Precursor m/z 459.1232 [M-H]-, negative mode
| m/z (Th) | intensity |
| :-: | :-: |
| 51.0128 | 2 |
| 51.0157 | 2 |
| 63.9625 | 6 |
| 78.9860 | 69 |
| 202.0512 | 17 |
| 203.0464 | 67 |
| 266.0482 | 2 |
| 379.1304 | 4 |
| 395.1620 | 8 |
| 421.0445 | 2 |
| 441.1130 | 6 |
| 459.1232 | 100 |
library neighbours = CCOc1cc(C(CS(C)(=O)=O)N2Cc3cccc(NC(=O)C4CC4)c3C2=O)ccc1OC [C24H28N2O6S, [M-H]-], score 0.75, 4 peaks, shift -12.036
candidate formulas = C22H24N2O7S (+0.1 ppm), C31H21FOS (+1.7 ppm), C28H19F3O3 (+4.0 ppm), C20H29ClF4OS2 (+4.4 ppm); 172 CHNOPSFCl formulas within 5 ppm
formula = C22H24N2O7S
precursor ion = C22H23N2O7S-
fragments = 441.1130 C22H21N2O6S-, 379.1304 C21H19N2O5-, 203.0464 C10H7N2O3-, 202.0512 C11H8NO3-, 78.9860 CH3O2S-, 63.9625 O2S-
name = Apremilast
smiles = CCOc1cc(C(CS(C)(=O)=O)N2C(=O)c3cccc(NC(C)=O)c3C2=O)ccc1OC
instrument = Orbitrap ID-X
collision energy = 20% (normalized)
